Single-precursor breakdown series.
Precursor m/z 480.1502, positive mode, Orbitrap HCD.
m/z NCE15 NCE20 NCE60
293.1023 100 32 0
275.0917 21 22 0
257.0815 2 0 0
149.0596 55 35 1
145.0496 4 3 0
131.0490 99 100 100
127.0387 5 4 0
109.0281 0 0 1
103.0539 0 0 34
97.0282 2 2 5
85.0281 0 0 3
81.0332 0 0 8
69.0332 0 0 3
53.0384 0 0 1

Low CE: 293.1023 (C15H17O6+) most intense. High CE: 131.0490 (C9H7O+) most intense.
adduct: [M+NH4]+
fragments: 293.1023 C15H17O6+; 275.0917 C15H15O5+; 149.0596 C9H9O2+; 131.0490 C9H7O+; 103.0539 C8H7+
formula: C22H22O11
name: 1-O-Galloyl-6-O-cinnamoylglucose
smiles: O=C(C=Cc1ccccc1)OCC1OC(OC(=O)c2cc(O)c(O)c(O)c2)C(O)C(O)C1O
